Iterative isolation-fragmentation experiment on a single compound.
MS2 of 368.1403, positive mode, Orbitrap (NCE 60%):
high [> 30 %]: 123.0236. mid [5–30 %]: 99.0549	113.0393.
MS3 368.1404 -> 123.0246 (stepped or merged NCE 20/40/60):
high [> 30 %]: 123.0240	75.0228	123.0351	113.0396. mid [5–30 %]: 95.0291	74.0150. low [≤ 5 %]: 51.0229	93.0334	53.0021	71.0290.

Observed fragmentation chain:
C20H19FN3O3+ -(C13H15N3O2)-> C7H4FO+
Q: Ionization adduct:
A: [M+H]+
Q: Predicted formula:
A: C20H18FN3O3
Q: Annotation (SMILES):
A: Cc1cc(NC(=O)C(Cc2ccccc2)NC(=O)c2cccc(F)c2)no1
